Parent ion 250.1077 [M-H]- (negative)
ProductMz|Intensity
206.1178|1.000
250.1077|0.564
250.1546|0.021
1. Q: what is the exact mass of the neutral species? 251.1158
2. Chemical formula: C13H17NO4
3. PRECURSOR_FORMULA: C13H16NO4-
4. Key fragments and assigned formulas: 206.1178 C12H16NO2-
5. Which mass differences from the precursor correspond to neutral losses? CO2 (carbon dioxide) to 206.1178
6. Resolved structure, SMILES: COCC(C)(C)NC(=O)c1ccc(C(=O)O)cc1
7. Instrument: Orbitrap ID-X
8. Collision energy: 20% (normalized)
